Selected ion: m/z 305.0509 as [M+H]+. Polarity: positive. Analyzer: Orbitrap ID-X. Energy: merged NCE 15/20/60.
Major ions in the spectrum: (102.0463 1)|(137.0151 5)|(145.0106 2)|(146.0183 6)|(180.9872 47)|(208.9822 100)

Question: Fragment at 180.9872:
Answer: C9H6ClS+
Question: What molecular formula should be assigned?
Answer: C15H13ClN2OS
Question: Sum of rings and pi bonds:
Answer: 10
Question: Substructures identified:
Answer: benzene ring; thiophene; pyrazole; aryl chloride
Question: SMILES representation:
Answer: C(=O)(c1sc2cc(C)ccc2c1Cl)n1nc(C)cc1C
